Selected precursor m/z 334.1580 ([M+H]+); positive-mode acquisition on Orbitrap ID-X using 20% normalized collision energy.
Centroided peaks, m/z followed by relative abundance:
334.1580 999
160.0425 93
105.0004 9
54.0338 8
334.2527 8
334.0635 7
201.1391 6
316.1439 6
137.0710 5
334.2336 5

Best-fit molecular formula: C17H23N3O2S
Major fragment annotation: 160.0425 C6H10NO2S+
Please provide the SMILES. CC(C)(C)c1nc2ccccc2n1C1CN(S(=O)(=O)C2CC2)C1
Which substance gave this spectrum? 2-tert-butyl-1-[1-(cyclopropanesulfonyl)azetidin-3-yl]-1H-1,3-benzodiazole
